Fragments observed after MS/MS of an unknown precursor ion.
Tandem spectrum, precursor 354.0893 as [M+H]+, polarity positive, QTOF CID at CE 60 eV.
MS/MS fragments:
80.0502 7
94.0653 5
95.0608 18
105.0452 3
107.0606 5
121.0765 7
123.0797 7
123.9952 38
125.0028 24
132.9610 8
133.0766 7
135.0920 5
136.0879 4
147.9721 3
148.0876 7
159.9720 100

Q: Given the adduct [M+H]+, what is the neutral mass? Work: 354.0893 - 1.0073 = 353.0820 Da.
My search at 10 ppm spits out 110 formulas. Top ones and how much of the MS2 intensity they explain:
C12H18Cl2FN5O2 -0.4 ppm, 100%
C12H16N7O2PS -1.0 ppm, 100%
C13H16ClN7OS -1.5 ppm, 100%
C15H17Cl2N5O +2.9 ppm, 100%
Equal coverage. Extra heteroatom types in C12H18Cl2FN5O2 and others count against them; C15H17Cl2N5O stands (+2.9 ppm, RDBE 9).
Annotated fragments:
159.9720 C6H4Cl2N+, loss of C9H14N4O
148.0876 C8H10N3+, loss of C7H8Cl2N2O
133.0766 C8H9N2+, loss of C7H9Cl2N3O
123.9952 C6H3ClN+, loss of C9H15ClN4O
121.0765 C7H9N2+, loss of C8H9Cl2N3O
107.0606 C6H7N2+, loss of C9H11Cl2N3O
95.0608 C5H7N2+, loss of C10H11Cl2N3O
94.0653 C6H8N+, loss of C9H10Cl2N4O
80.0502 C5H6N+, loss of C10H12Cl2N4O
Substructure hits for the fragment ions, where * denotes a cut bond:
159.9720 *Cc1ncc(Cl)cc1Cl
148.0876 *C1CN(*)CC1c1cnn(C)c1
107.0606 *CC(*)c1cnn(C)c1
95.0608 *C(*)c1cnn(C)c1
All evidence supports C15H17Cl2N5O with the connectivity c1(CN2CC(C(N)=O)C(c3cnn(C)c3)C2)ncc(Cl)cc1Cl.
